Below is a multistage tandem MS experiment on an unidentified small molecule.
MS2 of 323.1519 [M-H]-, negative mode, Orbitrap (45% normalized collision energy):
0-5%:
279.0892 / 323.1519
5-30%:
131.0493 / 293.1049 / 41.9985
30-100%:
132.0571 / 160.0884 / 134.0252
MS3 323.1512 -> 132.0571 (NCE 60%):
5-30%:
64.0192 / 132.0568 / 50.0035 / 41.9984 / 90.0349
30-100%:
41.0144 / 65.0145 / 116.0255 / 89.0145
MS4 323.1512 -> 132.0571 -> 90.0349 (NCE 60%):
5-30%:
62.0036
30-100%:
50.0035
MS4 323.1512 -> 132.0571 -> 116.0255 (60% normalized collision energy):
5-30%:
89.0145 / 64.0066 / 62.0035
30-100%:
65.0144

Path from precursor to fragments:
C18H19N4O2- -(C11H13NO2)-> C7H6N3- -(CH2N2)-> C6H4N-
C18H19N4O2- -(C11H13NO2)-> C7H6N3- -(CH4)-> C6H2N3-
1. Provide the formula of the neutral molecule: C18H20N4O2
2. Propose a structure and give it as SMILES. c1(C(=O)Nc2cccc(OCC)c2)cc2cnn(CC)c2nc1C
